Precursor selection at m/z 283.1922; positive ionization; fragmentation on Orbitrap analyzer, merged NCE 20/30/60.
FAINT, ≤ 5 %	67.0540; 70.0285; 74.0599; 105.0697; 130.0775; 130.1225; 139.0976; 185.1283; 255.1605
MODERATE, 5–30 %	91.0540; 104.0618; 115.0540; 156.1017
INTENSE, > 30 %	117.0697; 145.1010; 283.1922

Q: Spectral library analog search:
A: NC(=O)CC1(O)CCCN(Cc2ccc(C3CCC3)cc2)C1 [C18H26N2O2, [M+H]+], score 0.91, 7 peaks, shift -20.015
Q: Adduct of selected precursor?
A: [M+H]+
Q: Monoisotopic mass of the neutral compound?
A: 282.1844
Q: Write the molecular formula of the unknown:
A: C17H22N4
Q: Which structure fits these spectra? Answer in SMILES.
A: c1nc2n(n1)CC(NCc1ccc(C3CCC3)cc1)CC2
